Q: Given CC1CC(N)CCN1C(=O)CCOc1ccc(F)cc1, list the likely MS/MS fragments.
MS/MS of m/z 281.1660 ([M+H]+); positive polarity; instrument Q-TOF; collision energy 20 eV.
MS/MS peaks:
{98.097, 100}
{115.123, 11}
{125.040, 4}
{152.107, 5}
{167.051, 8}
{169.134, 10}
{264.140, 26}
{281.166, 67}
CCS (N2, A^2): 168.4
